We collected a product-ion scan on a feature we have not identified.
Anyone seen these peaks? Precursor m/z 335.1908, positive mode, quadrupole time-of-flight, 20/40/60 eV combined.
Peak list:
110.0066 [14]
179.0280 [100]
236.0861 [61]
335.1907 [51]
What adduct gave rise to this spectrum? [M+H]+
Monoisotopic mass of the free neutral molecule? 334.1827
Precursor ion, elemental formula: C17H27N4OS+
Give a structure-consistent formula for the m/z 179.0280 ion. C8H7N2OS+
Which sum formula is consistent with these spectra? C17H26N4OS
Structure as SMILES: Cc1nn(C)c2sc(C(=O)NCC(C)N3CCC(C)CC3)cc12
